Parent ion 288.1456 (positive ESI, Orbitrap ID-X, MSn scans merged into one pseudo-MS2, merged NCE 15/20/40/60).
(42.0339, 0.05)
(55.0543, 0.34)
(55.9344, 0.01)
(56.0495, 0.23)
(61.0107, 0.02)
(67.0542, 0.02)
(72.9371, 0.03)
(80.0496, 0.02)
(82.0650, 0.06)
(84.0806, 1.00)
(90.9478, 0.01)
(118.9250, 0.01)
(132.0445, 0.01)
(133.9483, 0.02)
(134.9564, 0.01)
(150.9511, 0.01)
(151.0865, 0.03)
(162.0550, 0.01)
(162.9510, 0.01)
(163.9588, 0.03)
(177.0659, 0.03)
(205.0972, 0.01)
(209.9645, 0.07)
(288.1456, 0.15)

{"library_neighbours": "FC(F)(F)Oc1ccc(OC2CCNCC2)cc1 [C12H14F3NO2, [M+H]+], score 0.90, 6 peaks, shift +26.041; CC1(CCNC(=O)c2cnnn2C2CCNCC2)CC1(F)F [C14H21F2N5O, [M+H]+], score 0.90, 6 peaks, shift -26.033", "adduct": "[M+H]+", "formula": "C14H17N5O2", "smiles": "C1CC(n2cc(C(=O)Nc3ccccc3O)nn2)CCN1"}
